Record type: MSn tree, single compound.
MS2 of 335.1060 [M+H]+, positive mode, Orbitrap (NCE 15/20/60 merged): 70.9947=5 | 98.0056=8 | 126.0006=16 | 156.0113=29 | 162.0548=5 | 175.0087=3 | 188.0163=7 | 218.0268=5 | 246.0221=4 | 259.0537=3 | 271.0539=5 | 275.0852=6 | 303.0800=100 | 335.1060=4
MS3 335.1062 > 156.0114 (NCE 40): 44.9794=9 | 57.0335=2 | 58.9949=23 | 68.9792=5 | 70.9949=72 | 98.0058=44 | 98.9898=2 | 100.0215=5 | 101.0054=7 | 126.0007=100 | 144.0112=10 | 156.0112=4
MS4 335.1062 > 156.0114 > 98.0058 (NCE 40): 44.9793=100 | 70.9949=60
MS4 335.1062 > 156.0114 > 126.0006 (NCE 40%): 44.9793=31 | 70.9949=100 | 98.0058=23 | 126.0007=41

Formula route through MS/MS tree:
C16H19N2O4S+ -(C10H13NO2)-> C6H6NO2S+ -(C2H2O2)-> C4H4NS+
C16H19N2O4S+ -(C10H13NO2)-> C6H6NO2S+ -(CH2O)-> C5H4NOS+
Which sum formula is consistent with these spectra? C16H18N2O4S
Tentative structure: c1(C(=O)N2CC(C)Oc3ccc(OC)cc32)scnc1COC
